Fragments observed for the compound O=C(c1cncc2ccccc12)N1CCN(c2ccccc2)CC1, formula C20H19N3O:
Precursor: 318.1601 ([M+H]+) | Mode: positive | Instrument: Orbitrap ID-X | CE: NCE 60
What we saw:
Ion m/z	norm. int.
158.0601	75
156.0443	301
146.0599	999
130.0650	123
129.0571	27
128.0493	93
118.0650	55
